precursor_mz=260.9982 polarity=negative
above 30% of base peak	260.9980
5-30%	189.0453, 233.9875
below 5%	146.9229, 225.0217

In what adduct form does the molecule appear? [M-H]-
Which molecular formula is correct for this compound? C13H8Cl2N2
Which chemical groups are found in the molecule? nitrile, benzene ring, aryl chloride
Please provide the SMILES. N#CC(=Cc1ccc[nH]1)c1ccc(Cl)c(Cl)c1
Name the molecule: ANI-7
MS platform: Orbitrap ID-X
Collision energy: stepped or merged NCE 20/45/60
